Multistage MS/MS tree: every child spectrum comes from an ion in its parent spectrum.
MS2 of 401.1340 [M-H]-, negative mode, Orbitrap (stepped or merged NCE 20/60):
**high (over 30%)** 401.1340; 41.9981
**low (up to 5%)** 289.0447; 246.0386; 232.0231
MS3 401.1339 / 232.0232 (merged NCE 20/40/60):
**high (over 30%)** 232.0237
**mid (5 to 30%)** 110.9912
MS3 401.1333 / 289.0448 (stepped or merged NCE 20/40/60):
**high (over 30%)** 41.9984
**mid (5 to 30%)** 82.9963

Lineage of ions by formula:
C21H22FN2O3S-, minus C7H12O gives C14H10FN2O2S-
Question: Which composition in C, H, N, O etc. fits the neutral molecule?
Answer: C21H23FN2O3S
Question: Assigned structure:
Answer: Cc1cc(NC(=O)c2cccc(F)c2)sc1C(=O)N1CC(C2CCOCC2)C1
